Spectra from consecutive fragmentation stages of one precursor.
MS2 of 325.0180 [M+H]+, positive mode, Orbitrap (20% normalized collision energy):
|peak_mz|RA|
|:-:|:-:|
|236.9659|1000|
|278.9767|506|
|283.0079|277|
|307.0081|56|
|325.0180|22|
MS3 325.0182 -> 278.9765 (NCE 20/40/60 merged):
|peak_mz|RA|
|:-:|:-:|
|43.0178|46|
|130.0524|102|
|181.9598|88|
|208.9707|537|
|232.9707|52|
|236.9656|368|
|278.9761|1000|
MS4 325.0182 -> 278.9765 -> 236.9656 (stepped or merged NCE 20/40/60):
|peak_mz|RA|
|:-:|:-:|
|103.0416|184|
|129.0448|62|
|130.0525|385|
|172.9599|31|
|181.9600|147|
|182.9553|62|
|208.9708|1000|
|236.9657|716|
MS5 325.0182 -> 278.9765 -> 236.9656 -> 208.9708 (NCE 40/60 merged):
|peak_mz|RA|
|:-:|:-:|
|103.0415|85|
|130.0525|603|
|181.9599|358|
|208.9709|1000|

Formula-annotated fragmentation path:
C13H14BrN2O3+ -(C2H6O)-> C11H8BrN2O2+ -(C2H2O)-> C9H6BrN2O+ -(CO)-> C8H6BrN2+
- Suggest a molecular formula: C13H13BrN2O3
- Which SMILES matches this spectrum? CCOC(=O)c1[nH]c2ccc(Br)cc2c1NC(C)=O
